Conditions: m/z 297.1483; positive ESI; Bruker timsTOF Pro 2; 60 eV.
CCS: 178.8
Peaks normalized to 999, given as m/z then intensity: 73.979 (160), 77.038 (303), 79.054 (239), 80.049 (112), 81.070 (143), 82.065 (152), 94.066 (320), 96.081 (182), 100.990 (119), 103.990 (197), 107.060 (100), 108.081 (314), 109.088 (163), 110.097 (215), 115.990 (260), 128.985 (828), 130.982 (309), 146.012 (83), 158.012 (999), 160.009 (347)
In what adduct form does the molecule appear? [M+H]+
Predicted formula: C14H21ClN4O
What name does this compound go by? rac-2-[(3aR,7aR)-5-methyl-octahydro-1H-pyrrolo[3,4-c]pyridin-2-yl]-5-chloro-4-ethoxypyrimidine
Suggested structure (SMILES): CCOc1nc(N2CC3CCN(C)CC3C2)ncc1Cl
